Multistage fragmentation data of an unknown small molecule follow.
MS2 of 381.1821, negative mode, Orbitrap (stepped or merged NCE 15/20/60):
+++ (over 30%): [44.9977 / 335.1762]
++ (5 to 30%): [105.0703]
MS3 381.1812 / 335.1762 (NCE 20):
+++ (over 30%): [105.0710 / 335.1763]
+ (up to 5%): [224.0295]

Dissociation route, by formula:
C22H25N2O4-, minus CH2O2 gives C21H23N2O2-
- Which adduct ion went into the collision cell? [M+HCOO]-
- Empirical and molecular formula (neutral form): C21H24N2O2
- Please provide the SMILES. C1(=O)CCCCN1c1cc(NC(=O)Cc2cccc(C)c2)ccc1C
